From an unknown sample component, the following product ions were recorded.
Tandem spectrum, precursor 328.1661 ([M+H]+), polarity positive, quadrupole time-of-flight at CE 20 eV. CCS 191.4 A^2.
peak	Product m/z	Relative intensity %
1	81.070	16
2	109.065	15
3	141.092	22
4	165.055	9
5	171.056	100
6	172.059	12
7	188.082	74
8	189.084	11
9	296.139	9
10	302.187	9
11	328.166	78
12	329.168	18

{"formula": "C18H21N3O3", "groups": "ester; amide; methoxy; benzene ring; imidazole", "smiles": "C1(C(=O)OC)CCC(NC(=O)c2cn(-c3ccccc3)cn2)CC1"}
